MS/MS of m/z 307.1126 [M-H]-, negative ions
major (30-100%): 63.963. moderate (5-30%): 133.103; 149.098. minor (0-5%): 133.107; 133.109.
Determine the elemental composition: C15H20N2O3S
Deduce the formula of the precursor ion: C15H19N2O3S-
Annotate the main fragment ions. 133.103 C10H13-, 63.963 O2S-
Enter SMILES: Cc1cc(C)c(C)c(S(=O)(=O)Nc2c(C)noc2C)c1C
Library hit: N-(3,5-dimethyl-1,2-oxazol-4-yl)-2,3,5,6-tetramethylbenzene-1-sulfonamide
MS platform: Bruker timsTOF Pro 2
Which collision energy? 60 eV
Collision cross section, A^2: 167.1
